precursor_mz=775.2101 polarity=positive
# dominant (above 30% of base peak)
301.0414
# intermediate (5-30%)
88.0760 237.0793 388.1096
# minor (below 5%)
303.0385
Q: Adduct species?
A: [2M+H]+
Q: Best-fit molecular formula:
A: C16H22ClN3O4S
Q: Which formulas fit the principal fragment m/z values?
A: 88.0760 C4H10NO+
Q: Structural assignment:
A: COC1CN(S(=O)(=O)Nc2ccc(C(=O)N3CCCCC3)c(Cl)c2)C1
Q: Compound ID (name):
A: N-[3-chloro-4-(piperidine-1-carbonyl)phenyl]-3-methoxyazetidine-1-sulfonamide
Q: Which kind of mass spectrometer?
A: Bruker timsTOF Pro 2
Q: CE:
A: 60 eV
Q: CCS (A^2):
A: 270.9
